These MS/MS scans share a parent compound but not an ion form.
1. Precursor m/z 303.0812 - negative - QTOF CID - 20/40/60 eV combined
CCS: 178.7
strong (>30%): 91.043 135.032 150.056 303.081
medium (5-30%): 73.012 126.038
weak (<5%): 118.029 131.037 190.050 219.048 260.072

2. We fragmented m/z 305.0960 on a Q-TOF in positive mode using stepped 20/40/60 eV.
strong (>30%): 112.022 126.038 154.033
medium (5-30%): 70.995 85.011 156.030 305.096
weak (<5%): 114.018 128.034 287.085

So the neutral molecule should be 304.0885 from 303.0812 as [M-H]-, 304.0887 from 305.0960 as [M+H]+.
{"formula": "C15H16N2O3S", "fragments": "from the [M-H]- precursor, 150.056 C8H8NO2-; 135.032 C7H5NO2-; 126.038 C6H8NS-; 91.043 C6H5N-", "name": "methyl 4-[3-(2-methyl-1,3-thiazol-4-yl)propanamido]benzoate", "smiles": "COC(=O)c1ccc(NC(=O)CCc2csc(C)n2)cc1"}
